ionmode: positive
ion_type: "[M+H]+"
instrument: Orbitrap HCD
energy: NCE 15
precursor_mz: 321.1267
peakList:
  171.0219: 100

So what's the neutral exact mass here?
320.1195
Major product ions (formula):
171.0219 C6H7N2O2S+
Formula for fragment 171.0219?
C6H7N2O2S+
For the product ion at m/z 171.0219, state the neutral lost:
C10H14O
What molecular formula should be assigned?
C16H20N2O3S
Proposed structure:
CCCOc1ccc(Cc2c(O)nc(SC)[nH]c2=O)cc1C
